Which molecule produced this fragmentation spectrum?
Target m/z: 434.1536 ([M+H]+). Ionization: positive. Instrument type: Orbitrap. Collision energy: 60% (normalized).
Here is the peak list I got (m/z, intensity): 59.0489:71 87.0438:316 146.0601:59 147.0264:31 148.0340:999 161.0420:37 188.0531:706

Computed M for [M+H]+: 434.1536 - 1.0073 = 433.1463
formula_candidates=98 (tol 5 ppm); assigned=C24H23N3O3S; error=+0.7 ppm; rdbe=15
Interpreting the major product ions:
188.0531 C11H10NS+, loss of C13H14N2O3
87.0438 C4H7O2+, loss of C20H17N3OS
59.0489 C3H7O+, loss of C21H17N3O2S
Bond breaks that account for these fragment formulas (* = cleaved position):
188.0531 *Cc1nc(-c2ccc(C)cc2)cs1
87.0438 *C1OCCCO1
Conclusion: PHT-7.3, C24H23N3O3S, Cc1ccc(-c2csc(Cn3nc(CC4OCCCO4)c4ccccc4c3=O)n2)cc1.
